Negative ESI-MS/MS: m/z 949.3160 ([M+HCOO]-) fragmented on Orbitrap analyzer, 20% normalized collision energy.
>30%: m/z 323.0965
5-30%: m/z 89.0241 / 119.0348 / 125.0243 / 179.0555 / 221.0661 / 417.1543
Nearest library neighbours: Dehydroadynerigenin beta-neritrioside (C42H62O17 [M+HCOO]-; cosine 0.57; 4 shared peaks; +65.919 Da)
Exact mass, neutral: 904.3212
Identify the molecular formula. C40H56O23
Which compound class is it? Lignans, neolignans and related compounds / Lignan glycosides
Best-matching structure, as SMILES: COc1cc(C2OCC3C(c4cc(OC)c(OC5OC(COC6OC(CO)C(O)C(O)C6O)C(O)C(O)C5O)c(OC)c4)OCC23)cc(OC)c1OC1OC(CO)C(O)C(O)C1O
